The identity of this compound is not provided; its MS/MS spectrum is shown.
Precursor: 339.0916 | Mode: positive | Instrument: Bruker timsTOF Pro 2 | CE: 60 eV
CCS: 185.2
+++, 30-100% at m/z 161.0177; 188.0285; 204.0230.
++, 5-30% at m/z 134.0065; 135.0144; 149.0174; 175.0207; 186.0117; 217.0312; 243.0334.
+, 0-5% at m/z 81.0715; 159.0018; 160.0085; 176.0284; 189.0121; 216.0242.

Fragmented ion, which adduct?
[M+H]+
Calculate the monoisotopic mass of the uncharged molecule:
338.0837
Looking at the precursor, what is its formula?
C17H15N4O2S+
Fragmentation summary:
204.0230 C9H6N3OS+, 188.0285 C9H6N3S+, 186.0117 C9H4N3S+
Identify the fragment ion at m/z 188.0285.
C9H6N3S+
From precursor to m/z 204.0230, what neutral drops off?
C8H9NO
Deduce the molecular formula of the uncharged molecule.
C17H14N4O2S
Rings/DBs:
13
Functional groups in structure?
pyridine, thiophene, pyrimidine
SMILES:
O=c1c2sc3ncccc3c2ncn1Cc1noc2c1CCCC2
